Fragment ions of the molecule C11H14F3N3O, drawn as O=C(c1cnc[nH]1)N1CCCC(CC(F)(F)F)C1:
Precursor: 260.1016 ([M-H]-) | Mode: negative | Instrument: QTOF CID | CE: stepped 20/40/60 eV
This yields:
small: 67.031 94.017 110.036 126.072 157.028 | medium: 106.067 113.016 134.036 240.096 | large: 200.083 220.090 260.102
Collision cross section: 155.2
